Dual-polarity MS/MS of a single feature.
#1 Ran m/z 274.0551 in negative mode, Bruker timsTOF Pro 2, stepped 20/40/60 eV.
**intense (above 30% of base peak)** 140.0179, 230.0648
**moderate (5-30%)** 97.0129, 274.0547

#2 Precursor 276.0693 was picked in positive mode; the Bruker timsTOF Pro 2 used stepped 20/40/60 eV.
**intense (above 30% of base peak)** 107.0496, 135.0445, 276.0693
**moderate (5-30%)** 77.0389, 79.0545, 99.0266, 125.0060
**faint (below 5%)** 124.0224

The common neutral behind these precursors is 275.0624 from 274.0551 as [M-H]-; 275.0620 from 276.0693 as [M+H]+.
So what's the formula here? C14H13NO3S. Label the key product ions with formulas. from the [M-H]- precursor, 230.0648 C13H12NOS-, 140.0179 C6H6NOS-, 97.0129 C5H5S-. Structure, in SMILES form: Cc1cscc1C(=O)NCc1ccc(C(=O)O)cc1.
